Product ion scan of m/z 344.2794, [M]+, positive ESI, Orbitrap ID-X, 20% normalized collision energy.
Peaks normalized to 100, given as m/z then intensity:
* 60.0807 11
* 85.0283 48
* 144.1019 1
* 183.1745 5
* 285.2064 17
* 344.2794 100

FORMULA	C19H38NO4+
GROUPS	carboxylic acid, ester, quaternary ammonium, long alkyl chain
SMILES	CCCCCCCCCCCC(=O)OC(CC(=O)O)C[N+](C)(C)C
NAME	Lauroylcarnitine
MAIN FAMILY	Hominidae
